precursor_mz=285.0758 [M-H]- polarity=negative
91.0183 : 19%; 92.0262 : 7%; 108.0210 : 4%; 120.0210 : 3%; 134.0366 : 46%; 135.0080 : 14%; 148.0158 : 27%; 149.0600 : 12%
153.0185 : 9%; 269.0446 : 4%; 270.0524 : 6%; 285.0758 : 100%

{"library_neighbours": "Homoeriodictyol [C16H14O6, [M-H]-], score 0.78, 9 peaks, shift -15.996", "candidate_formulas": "C11H15ClN4O3 (-0.7 ppm), C8H18N2O7S (-1.4 ppm), C16H14O5 (-3.7 ppm); 21 CHNOPSFCl formulas within 5 ppm", "formula": "C16H14O5", "class": "Phenylpropanoids and polyketides > Linear 1,3-diarylpropanoids", "name": "Homobutein", "smiles": "COc1cc(C=CC(=O)c2ccc(O)cc2O)ccc1O", "main_family": "Fabaceae", "instrument": "Orbitrap ID-X", "collision_energy": "stepped or merged NCE 20/45/60"}
